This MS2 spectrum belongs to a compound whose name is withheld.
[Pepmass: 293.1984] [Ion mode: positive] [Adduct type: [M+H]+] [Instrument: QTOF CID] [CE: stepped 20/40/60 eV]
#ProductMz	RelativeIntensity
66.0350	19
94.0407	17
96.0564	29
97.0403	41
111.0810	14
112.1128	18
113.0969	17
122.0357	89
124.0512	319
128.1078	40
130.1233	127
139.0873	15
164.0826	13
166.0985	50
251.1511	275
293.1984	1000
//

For [M+H]+ the neutral molecule weighs 293.1984 - 1.0073 = 292.1911.
Entry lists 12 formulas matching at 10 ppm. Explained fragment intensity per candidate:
C12H25FN4O3 +0.2 ppm, 100%
C13H29N2O3P -1.6 ppm, 93%
C8H24N10S +1.8 ppm, 78%
C14H29ClN2O2 -2.2 ppm, 89%
C15H24N4O2 +4.1 ppm, 100%
Tied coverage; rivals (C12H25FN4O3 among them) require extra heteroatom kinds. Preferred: C15H24N4O2, +4.1 ppm, RDBE 6.
Top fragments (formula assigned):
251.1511 C12H19N4O2+, loss of propene (C3H6)
166.0985 C8H12N3O+, loss of C7H13NO
130.1233 C7H16NO+, loss of C8H9N3O
124.0512 C5H6N3O+, loss of C10H19NO
122.0357 C5H4N3O+, loss of C10H21NO
Cleaved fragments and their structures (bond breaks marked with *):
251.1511 *Nc1nnccc1C(=O)N1CCC(CCCO)C1
166.0985 *C(=O)c1ccnnc1NC(C)C
130.1233 *N1CCC(CCCO)C1
124.0512 *Nc1nnccc1C(*)=O
Hence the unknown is CC(C)Nc1nnccc1C(=O)N1CCC(CCCO)C1, corresponding to C15H24N4O2.
